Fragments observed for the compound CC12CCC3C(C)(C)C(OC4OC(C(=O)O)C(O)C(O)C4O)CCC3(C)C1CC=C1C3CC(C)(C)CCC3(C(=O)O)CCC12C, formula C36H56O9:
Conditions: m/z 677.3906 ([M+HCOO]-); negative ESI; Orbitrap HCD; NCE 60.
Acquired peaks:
57.034 228 C3H5O-
59.013 90 C2H3O2-
71.013 106 C3H3O2-
72.993 90 C2HO3-
75.008 922 C2H3O3-
85.029 999 C4H5O2-
95.013 133 C5H3O2-
99.008 73 C4H3O3-
113.024 404 C5H5O3-
455.350 107
